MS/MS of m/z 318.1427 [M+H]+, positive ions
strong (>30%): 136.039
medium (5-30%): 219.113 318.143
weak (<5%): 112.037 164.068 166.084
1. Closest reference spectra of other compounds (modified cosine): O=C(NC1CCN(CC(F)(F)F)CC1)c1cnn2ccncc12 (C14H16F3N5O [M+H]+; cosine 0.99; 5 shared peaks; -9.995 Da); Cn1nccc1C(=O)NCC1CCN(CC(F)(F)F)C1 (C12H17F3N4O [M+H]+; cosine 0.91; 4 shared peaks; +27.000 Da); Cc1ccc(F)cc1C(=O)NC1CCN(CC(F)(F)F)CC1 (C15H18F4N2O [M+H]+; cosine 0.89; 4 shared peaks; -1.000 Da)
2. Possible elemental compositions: C10H24ClN3O6 (+0.2 ppm), C14H18F3N3O2 (+1.0 ppm), C11H20ClN7O2 (-4.0 ppm), C12H23F3NO3P (-4.2 ppm); 20 CHNOPSFCl formulas within 5 ppm
3. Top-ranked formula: C14H18F3N3O2
4. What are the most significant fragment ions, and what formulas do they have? 219.113 C12H15N2O2+, 166.084 C7H11F3N+, 136.039 C7H6NO2+
5. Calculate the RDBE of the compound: 6
6. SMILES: Cn1cc(C(=O)NC2CCN(CC(F)(F)F)CC2)ccc1=O
7. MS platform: Orbitrap ID-X
8. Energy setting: 30% (normalized)
